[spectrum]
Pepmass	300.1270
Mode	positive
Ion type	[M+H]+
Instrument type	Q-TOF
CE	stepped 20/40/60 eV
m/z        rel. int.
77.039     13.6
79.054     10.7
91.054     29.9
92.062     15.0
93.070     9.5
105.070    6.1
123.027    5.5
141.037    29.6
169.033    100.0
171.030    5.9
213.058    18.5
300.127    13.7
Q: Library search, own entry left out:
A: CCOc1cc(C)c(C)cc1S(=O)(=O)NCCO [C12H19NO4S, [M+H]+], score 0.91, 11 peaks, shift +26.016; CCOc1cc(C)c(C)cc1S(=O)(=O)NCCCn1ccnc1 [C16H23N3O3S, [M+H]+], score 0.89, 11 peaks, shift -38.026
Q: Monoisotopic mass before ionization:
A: 299.1191
Q: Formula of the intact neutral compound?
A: C14H21NO4S
Q: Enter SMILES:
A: CCOc1cc(C)c(C)cc1S(=O)(=O)N1CCOCC1
